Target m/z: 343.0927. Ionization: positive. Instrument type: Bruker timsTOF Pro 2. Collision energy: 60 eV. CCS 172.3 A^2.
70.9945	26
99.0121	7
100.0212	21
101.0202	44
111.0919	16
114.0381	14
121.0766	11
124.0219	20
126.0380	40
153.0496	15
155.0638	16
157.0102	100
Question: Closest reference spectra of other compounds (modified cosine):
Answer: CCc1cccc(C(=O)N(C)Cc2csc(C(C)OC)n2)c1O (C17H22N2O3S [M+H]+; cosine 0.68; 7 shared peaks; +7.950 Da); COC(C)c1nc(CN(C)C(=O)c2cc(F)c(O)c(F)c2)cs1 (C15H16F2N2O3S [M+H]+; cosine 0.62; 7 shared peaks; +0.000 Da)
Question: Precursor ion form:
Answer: [M+H]+
Question: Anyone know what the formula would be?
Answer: C15H16F2N2O3S
Question: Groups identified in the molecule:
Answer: amide, phenol, methoxy, benzene ring, thiazole, aryl fluoride
Question: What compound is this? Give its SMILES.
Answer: COC(C)c1nc(CN(C)C(=O)c2c(O)cc(F)cc2F)cs1
Question: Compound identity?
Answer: 2,4-difluoro-6-hydroxy-N-{[2-(1-methoxyethyl)-1,3-thiazol-4-yl]methyl}-N-methylbenzamide
